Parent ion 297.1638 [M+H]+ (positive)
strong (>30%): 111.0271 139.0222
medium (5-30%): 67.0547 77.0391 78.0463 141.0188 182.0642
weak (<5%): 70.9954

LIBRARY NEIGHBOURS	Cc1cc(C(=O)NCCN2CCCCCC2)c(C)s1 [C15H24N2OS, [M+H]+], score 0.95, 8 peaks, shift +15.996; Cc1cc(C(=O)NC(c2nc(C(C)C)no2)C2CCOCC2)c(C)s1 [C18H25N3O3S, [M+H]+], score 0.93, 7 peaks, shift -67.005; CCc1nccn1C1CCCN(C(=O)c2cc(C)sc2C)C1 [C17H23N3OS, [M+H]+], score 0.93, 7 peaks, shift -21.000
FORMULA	C15H24N2O2S
FRAGMENTS	182.0642 C9H12NOS+, 139.0222 C7H7OS+, 111.0271 C6H7S+, 78.0463 C6H6+, 77.0391 C6H5+, 67.0547 C5H7+
RDBE	5
SMILES	COC1CCN(CCNC(=O)c2cc(C)sc2C)CC1
INSTRUMENT	Bruker timsTOF Pro 2
COLLISION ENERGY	60 eV
CCS	172.8
